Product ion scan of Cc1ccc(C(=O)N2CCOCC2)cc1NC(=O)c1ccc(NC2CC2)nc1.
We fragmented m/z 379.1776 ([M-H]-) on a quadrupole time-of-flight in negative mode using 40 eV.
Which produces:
HIGH (above 30% of base peak): 133.077 [C8H9N2-]; 245.093 [C13H13N2O3-]; 351.146 [C19H19N4O3-]; 361.166 [C21H21N4O2-]; 379.178 [C21H23N4O3-] | MID (5-30%): 105.044 [C6H5N2-]; 132.044 [C8H6NO-]; 176.035
